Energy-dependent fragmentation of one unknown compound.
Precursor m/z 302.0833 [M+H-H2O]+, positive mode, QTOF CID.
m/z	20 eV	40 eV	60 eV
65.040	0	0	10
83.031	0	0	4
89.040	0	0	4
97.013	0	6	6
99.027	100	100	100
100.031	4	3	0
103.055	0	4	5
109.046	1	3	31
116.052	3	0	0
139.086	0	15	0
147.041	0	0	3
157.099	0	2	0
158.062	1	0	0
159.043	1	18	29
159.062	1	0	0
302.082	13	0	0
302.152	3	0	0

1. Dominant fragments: 159.043 C8H6F3+
2. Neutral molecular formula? C14H16F3NO2S
3. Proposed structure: O=C(Cc1ccc(C(F)(F)F)cc1)NCC1(O)CCSC1
